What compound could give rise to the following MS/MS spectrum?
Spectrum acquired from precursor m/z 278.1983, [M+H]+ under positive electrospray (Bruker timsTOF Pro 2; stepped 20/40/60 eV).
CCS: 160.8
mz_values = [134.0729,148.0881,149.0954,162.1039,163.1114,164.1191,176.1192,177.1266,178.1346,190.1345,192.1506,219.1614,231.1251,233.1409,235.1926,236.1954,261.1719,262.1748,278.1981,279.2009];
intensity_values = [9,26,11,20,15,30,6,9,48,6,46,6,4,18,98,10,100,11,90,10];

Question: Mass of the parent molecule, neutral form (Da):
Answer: 277.1903
Question: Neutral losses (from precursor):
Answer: H3N (ammonia) to 261.1719; CHNO (isocyanic acid) to 235.1926
Question: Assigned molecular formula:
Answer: C14H23N5O
Question: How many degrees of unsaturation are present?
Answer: 6
Question: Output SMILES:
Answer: C1CN(C(N)=O)CCN(c2nccc(C(C)(C)C)n2)C1
Question: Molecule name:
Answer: 4-(4-tert-butylpyrimidin-2-yl)-1,4-diazepane-1-carboxamide
